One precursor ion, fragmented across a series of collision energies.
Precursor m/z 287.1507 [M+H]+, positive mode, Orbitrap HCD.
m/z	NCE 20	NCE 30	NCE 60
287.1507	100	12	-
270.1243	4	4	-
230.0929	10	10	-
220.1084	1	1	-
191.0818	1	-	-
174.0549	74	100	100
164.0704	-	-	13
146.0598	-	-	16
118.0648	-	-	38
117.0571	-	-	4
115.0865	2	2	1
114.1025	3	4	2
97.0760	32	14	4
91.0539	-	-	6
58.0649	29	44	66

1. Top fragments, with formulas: 146.0598 C9H8NO+, 118.0648 C8H8N+, 58.0649 C3H8N+
2. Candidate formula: C15H18N4O2
3. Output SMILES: C1CC(=O)Nc2ccc(-c3nc(CC(C)NC)no3)cc21
